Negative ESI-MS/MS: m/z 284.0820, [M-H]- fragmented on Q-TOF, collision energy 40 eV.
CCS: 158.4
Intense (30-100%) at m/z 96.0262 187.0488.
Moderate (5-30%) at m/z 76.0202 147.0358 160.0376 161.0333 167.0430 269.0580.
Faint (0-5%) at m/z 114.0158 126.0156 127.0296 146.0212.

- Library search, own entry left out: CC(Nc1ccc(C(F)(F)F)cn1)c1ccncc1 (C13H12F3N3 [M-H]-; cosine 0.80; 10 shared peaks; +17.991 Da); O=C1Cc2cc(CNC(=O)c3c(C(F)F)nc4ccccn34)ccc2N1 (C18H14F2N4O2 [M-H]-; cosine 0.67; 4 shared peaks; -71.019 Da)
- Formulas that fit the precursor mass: C8H17FN3O5P (+1.0 ppm), C13H11F4N3 (+1.3 ppm), C10H18ClF2N3S (+5.2 ppm), C8H12FN9S (-9.7 ppm), C17H16ClNO (-9.7 ppm); 30 CHNOPSFCl formulas within 10 ppm
- Give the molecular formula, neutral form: C13H11F4N3
- Which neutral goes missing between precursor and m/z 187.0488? C5H4FN
- Which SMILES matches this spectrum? CC(Nc1ccc(C(F)(F)F)cn1)c1cncc(F)c1
